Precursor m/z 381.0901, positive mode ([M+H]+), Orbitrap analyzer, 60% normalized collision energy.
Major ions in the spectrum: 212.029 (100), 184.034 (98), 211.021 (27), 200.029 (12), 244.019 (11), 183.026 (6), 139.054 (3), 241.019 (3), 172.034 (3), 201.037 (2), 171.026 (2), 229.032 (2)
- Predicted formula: C20H16N2O4S
- Title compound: RN-18
- Can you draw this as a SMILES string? COc1ccccc1NC(=O)c1ccccc1Sc1ccc([N+](=O)[O-])cc1
